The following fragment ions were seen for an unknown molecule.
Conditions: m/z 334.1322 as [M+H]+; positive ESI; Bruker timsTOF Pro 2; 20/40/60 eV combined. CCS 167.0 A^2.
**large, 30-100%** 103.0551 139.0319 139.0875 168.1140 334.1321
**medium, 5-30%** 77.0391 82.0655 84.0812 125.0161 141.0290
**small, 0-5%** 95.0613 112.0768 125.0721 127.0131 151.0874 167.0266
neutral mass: 333.1244
precursor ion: C17H21ClN3O2+
formula: C17H20ClN3O2
smiles: Cc1noc(C2CCCN(C(=O)CCc3ccccc3Cl)C2)n1
